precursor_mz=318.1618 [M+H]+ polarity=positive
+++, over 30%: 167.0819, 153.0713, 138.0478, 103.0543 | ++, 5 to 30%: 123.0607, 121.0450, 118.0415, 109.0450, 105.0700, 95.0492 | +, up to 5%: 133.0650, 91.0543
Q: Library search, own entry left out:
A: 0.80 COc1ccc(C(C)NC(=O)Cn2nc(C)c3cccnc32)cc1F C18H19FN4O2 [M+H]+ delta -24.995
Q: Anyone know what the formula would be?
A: C17H20FN3O2
Q: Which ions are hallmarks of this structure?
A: 109.0450 = fluorobenzyl; 91.0543 = benzyl/tropylium
Q: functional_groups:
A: amide; methoxy; benzene ring; imidazole; aryl fluoride
Q: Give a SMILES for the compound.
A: COc1ccc(C(C)NC(=O)c2cn3c(n2)CCCC3)cc1F
Q: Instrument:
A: Orbitrap ID-X
Q: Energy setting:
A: NCE 60
